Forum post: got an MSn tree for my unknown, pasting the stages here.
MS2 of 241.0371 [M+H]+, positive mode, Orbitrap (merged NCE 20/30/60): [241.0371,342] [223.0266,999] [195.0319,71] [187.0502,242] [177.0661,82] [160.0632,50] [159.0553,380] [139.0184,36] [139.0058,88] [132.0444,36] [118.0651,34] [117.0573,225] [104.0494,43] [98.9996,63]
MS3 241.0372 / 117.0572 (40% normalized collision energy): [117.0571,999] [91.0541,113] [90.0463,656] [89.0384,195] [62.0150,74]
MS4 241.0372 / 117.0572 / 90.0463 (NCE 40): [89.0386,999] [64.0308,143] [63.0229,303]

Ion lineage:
C10H10ClN2O3+, minus C2H3ClNO3 gives C8H7N+, minus CHN gives C7H6+
Top-ranked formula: C10H9ClN2O3. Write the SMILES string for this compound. O=C(O)c1ccc(Cl)c(N2CCNC2=O)c1.
